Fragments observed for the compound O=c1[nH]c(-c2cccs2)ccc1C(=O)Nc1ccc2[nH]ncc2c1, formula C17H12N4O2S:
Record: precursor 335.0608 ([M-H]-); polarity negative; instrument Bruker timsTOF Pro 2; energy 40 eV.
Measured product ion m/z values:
HIGH (above 30% of base peak) | 176.0177	158.0361
MID (5-30%) | 335.0623	307.0550	289.0450	132.0560	142.0325	175.0095	317.0505
LOW (below 5%) | 147.0144	130.0290	104.0504
